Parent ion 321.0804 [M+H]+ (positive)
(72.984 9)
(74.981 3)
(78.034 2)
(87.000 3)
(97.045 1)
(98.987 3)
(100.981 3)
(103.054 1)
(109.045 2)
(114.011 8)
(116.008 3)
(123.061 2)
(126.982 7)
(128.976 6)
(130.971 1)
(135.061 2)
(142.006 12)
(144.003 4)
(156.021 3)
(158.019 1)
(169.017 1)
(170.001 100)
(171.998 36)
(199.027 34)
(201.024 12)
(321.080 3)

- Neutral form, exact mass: 320.0728
- Candidate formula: C16H14ClFN2O2
- Precursor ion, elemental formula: C16H15ClFN2O2+
- MS2 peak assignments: 199.027 C8H8ClN2O2+, 170.001 C7H5ClNO2+, 142.006 C6H5ClNO+
- how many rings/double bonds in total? 10
- Annotated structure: COc1ncc(C(=O)N2CCC2c2cccc(F)c2)cc1Cl
- Proper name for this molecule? 3-chloro-5-[2-(3-fluorophenyl)azetidine-1-carbonyl]-2-methoxypyridine
- Instrument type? Bruker timsTOF Pro 2
- Collision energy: 20/40/60 eV combined
- CCS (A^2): 173.3
